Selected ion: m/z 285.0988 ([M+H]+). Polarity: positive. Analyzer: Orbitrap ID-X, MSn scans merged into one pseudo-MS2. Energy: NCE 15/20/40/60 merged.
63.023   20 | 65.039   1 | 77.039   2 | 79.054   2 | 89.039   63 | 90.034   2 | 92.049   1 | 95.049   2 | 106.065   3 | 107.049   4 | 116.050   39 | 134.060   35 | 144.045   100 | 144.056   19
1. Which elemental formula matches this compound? C14H12N4O3
2. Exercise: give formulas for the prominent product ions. 144.045 C9H6NO+; 116.050 C8H6N+
3. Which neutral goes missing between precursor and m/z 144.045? C5H7N3O2
4. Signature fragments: 77.039 = phenyl
5. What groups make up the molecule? ester; amide; methoxy; benzene ring; indole; pyrazole
6. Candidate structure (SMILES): C(=O)(Nc1cn[nH]c1C(=O)OC)c1ccc2cc[nH]c2c1
